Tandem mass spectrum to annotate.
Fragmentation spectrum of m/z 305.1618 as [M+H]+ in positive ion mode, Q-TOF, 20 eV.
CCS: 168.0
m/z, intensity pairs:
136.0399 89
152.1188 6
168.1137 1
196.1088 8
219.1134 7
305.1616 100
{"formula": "C15H20N4O3", "groups": "amide; methoxy; urea; pyridine; piperidine", "smiles": "N1(C(=O)c2ccc(OC)nc2)CCCC(N2CCNC2=O)C1"}
